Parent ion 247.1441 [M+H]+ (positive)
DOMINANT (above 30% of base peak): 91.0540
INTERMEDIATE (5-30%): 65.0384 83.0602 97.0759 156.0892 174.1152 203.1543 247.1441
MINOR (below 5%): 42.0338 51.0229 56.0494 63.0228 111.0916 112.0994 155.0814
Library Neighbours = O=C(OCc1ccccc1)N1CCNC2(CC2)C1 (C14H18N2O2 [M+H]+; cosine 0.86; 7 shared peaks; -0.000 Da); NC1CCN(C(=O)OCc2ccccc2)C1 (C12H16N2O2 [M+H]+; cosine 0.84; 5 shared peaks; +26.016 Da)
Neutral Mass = 246.1368
Formula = C14H18N2O2
Fragments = 203.1543 C13H19N2+, 91.0540 C7H7+, 65.0384 C5H5+
Smiles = C12(CC1)CNCCN2C(=O)OCc1ccccc1
Instrument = Orbitrap ID-X, MSn scans merged into one pseudo-MS2
Collision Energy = stepped or merged NCE 15/20/40/60
